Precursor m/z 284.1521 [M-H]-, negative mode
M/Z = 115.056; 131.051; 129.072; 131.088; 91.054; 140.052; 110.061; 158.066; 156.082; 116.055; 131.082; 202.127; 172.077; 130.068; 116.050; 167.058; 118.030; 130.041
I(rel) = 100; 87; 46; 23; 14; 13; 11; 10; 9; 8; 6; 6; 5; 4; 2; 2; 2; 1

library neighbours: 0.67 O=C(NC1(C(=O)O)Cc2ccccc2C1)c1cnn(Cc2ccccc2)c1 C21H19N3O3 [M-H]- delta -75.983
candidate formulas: C15H19N5O (+1.5 ppm), C12H20FN5O2 (-2.5 ppm), C9H24ClN5O3 (+9.1 ppm); 15 CHNOPSFCl formulas within 10 ppm
formula: C15H19N5O
fragments: 131.088 C10H11-, 131.051 C9H7O-, 129.072 C10H9-, 115.056 C9H7-, 91.054 C7H7-
smiles: Cc1ccccc1C1CCCN1C(=O)CCc1nn[nH]n1
instrument: Bruker timsTOF Pro 2
collision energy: 60 eV
ccs: 167.5
